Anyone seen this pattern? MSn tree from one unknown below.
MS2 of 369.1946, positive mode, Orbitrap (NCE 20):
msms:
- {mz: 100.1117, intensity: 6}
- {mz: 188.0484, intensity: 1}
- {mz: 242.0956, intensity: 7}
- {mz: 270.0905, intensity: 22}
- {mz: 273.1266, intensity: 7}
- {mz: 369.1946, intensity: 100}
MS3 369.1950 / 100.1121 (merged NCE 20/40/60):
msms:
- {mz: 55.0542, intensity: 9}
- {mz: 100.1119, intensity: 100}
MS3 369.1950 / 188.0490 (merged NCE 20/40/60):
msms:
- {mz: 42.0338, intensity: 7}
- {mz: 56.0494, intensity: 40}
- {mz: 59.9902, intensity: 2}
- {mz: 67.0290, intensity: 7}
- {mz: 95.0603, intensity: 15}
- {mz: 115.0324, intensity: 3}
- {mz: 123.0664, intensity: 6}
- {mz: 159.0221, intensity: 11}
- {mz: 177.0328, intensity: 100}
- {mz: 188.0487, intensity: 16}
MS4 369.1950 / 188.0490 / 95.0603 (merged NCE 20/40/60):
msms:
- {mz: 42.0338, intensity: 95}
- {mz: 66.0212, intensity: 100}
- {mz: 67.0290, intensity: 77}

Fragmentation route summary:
C17H29N4O3S+, minus C11H15N3O3S gives C6H14N+
C17H29N4O3S+, minus C11H19NO gives C6H10N3O2S+, minus CH3NO2S gives C5H7N2+
Adduct	[M+H]+
Formula	C17H28N4O3S
Smiles	CCn1cnc(S(=O)(=O)N2CCC(C(=O)N3CCC(C)CC3)CC2)c1
